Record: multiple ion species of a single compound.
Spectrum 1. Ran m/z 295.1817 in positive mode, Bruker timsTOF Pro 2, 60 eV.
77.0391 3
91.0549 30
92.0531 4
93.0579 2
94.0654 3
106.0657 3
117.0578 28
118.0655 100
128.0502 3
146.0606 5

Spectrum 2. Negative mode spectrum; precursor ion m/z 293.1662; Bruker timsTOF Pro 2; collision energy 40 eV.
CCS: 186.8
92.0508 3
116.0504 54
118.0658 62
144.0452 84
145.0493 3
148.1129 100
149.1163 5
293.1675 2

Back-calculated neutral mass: 294.1744 from 295.1817 as [M+H]+; 294.1735 from 293.1662 as [M-H]-.
State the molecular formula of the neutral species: C19H22N2O. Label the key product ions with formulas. from the [M+H]+ precursor, 146.0606 C9H8NO+, 128.0502 C9H6N+, 118.0655 C8H8N+, 117.0578 C8H7N+, 91.0549 C7H7+. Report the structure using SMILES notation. c1(C2CC2C(=O)Nc2ccc(CCCC)cc2)cccnc1.
